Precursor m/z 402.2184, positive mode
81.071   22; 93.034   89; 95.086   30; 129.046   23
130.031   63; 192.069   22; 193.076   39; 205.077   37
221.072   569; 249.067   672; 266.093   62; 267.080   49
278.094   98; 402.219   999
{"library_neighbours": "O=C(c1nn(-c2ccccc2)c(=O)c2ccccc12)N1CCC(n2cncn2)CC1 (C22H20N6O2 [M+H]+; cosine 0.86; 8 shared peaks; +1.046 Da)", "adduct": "[M+H]+", "formula": "C25H27N3O2", "smiles": "O=C(c1nn(-c2ccccc2)c(=O)c2ccccc12)N1CCCC1CC1CCCC1", "instrument": "Bruker timsTOF Pro 2", "collision_energy": "20/40/60 eV combined", "ccs": "197.9"}
